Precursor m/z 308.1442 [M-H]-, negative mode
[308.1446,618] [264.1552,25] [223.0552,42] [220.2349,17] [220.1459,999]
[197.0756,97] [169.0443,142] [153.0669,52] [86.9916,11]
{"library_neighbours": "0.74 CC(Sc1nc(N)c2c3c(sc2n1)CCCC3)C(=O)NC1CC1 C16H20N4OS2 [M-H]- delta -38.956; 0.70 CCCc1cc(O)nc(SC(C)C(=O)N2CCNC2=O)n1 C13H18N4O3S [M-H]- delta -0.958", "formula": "C15H23N3O2S", "precursor_ion": "C15H22N3O2S-", "smiles": "c1c(O)nc(SC(C)C(=O)NC2CCCC2)nc1CCC", "instrument": "Bruker timsTOF Pro 2", "collision_energy": "20 eV", "ccs": "176.9"}
